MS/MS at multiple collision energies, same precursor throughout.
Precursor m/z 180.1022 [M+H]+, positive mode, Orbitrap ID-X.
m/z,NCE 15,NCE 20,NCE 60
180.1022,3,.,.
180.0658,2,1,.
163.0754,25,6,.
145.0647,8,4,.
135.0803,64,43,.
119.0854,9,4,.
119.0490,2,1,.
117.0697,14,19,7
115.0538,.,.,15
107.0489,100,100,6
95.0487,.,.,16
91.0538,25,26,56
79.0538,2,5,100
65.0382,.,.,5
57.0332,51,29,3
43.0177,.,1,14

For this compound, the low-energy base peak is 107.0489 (C7H7O+) and the high-energy base peak is 79.0538 (C6H7+).
- Can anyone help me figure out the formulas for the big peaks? 163.0754 C10H11O2+; 135.0803 C9H11O+; 117.0697 C9H9+; 115.0538 C9H7+; 107.0489 C7H7O+; 91.0538 C7H7+; 79.0538 C6H7+; 57.0332 C3H5O+
- Formula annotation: C10H13NO2
- Resolved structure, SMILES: CCC(N)(C(=O)O)c1ccccc1
- Identified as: 2-amino-2-phenylbutanoic acid
